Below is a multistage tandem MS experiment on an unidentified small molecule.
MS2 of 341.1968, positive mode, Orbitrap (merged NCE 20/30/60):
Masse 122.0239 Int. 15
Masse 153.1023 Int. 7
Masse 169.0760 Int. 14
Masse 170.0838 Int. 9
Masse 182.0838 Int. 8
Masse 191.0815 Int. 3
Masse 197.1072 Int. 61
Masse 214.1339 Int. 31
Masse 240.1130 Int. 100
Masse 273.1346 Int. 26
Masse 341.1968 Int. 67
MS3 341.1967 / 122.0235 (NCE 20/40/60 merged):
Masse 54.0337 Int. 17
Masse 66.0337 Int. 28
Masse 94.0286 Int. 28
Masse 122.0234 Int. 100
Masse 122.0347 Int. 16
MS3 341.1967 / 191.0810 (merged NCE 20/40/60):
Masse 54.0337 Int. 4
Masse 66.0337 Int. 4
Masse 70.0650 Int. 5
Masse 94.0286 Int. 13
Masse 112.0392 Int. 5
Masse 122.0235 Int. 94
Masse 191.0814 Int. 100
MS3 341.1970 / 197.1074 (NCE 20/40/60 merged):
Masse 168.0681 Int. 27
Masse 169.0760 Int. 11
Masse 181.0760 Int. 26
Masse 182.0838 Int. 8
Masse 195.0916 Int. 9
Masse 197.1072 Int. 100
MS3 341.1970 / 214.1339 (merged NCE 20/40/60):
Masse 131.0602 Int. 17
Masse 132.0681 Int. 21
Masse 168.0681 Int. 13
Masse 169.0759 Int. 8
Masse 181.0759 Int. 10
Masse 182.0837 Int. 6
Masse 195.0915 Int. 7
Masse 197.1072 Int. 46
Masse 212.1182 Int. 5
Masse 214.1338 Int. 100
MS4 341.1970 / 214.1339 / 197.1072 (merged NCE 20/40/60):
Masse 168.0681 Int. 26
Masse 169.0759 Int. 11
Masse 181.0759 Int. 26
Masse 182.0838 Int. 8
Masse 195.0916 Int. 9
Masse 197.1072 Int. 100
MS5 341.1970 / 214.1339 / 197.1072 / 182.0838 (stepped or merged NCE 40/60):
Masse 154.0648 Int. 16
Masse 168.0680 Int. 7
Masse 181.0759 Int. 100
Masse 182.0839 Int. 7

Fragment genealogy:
C19H25N4O2+, minus C13H21N3 gives C6H4NO2+
C19H25N4O2+, minus C6H12N2O2 gives C13H13N2+
C19H25N4O2+, minus C6H9NO2 gives C13H16N3+, minus H3N gives C13H13N2+, minus CH3 gives C12H10N2+
{"adduct": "[M+H]+", "formula": "C19H24N4O2", "smiles": "O=C(NCC1CCCO1)N1CCC(c2ccc3cccnc3n2)CC1"}
